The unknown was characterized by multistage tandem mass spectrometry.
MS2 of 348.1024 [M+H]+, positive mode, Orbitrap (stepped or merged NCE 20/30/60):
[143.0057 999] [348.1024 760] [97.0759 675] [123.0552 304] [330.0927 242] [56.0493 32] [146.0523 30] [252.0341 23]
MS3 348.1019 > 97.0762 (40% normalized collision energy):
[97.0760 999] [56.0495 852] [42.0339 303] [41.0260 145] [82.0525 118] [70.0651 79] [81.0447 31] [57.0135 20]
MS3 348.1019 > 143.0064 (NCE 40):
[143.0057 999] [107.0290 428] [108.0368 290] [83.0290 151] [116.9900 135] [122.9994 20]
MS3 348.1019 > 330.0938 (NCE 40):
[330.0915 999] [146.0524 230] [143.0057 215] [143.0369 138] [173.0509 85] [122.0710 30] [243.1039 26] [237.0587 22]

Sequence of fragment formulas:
C16H16ClFN5O+ -(C11H7ClFN3O)-> C5H9N2+
C16H16ClFN5O+ -(C9H11N5O)-> C7H5ClF+
C16H16ClFN5O+ -(H2O)-> C16H14ClFN5+
Question: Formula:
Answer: C16H15ClFN5O
Question: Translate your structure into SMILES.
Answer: Cc1nn(C)cc1C(=O)Nc1ccn(Cc2c(F)cccc2Cl)n1
